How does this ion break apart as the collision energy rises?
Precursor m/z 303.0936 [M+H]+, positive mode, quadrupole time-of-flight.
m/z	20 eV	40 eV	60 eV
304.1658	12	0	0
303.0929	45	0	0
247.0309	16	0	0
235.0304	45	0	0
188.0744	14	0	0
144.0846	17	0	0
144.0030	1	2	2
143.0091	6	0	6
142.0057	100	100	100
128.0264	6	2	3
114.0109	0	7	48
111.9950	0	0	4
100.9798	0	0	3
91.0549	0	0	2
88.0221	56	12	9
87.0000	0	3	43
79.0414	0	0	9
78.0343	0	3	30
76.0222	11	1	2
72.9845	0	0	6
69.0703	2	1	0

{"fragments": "247.0309 C9H12ClN2O2S+, 235.0304 C8H12ClN2O2S+, 188.0744 C8H14NO2S+, 144.0846 C7H14NS+, 142.0057 C6H5ClNO+, 114.0109 C5H5ClN+, 88.0221 C3H6NS+, 78.0343 C5H4N+", "formula": "C13H19ClN2O2S", "smiles": "Cn1cc(Cl)cc1C(=O)N1CCS(=O)C(C)(C)CC1", "name": "4-(4-chloro-1-methyl-1H-pyrrole-2-carbonyl)-7,7-dimethyl-1lambda4,4-thiazepan-1-one"}
